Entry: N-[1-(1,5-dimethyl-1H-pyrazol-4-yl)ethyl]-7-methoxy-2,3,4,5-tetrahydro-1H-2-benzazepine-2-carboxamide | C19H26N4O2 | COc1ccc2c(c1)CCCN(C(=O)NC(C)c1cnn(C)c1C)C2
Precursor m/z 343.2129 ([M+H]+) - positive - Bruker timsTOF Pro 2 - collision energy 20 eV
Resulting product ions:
abundant [above 30% of base peak] | 97.0767 [C5H9N2+]	123.0922 [C7H11N2+]	204.1024 [C12H14NO2+]	343.2138 [C19H27N4O2+]
less abundant [5-30%] | 135.0810 [C9H11O+]	161.0968 [C11H13O+]	166.0979 [C8H12N3O+]	221.1291 [C12H17N2O2+]	247.1449 [C14H19N2O2+]
low abundance [below 5%] | 178.1234 [C11H16NO+]
Collision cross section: 178.0
